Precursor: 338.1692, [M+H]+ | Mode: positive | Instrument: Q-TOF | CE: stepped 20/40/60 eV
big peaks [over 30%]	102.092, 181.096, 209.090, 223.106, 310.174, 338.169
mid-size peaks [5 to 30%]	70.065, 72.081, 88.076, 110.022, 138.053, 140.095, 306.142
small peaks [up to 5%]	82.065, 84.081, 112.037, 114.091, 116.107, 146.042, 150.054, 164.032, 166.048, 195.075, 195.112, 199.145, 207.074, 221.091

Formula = C14H22F3N3O3
Smiles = C(CN1CCCN(C2CCN(CC(F)(F)F)C2=O)CC1=O)OC
